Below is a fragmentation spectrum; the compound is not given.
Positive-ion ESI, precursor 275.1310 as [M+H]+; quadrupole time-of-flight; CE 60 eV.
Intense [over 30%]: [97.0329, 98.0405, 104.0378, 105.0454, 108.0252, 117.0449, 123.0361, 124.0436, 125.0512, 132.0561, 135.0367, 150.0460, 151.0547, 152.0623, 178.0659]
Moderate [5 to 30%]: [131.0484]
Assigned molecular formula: C14H15FN4O
What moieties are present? amide, benzene ring, aryl fluoride
Deduced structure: CC1(C)CC1C(=O)Nc1ccc(-n2cncn2)c(F)c1
